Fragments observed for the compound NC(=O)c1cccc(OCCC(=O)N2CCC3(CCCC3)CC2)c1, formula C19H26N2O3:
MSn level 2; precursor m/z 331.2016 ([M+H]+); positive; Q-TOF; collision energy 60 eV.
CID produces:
67.055 -> 13
77.039 -> 7
79.055 -> 19
81.071 -> 100
91.056 -> 5
93.071 -> 11
95.086 -> 49
109.102 -> 10
110.098 -> 7
121.102 -> 12
123.118 -> 25
124.115 -> 8
138.092 -> 11
138.128 -> 36
140.144 -> 19
148.113 -> 4
164.144 -> 5
166.123 -> 56
166.160 -> 17
194.155 -> 100
